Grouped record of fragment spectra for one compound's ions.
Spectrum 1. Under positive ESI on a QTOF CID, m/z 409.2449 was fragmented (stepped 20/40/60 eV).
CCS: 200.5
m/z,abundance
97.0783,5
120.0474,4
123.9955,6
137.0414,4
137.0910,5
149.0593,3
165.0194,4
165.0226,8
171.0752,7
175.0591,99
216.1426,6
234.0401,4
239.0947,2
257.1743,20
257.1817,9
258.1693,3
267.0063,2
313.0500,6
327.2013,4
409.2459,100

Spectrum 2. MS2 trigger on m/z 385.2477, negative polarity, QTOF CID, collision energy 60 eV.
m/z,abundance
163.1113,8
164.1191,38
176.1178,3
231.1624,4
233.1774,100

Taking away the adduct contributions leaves 386.2557 from 409.2449 as [M+Na]+; 386.2550 from 385.2477 as [M-H]-.
{"formula": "C19H30N8O", "fragments": "from the [M+Na]+ precursor, 327.2013 C14H24N8Na+, 257.1743 C13H22N4Na+, 175.0591 C6H8N4NaO+", "smiles": "C1CCC(c2nc(C3CCCN(C(=O)NC(C)c4nncn4C)C3)n[nH]2)CC1"}
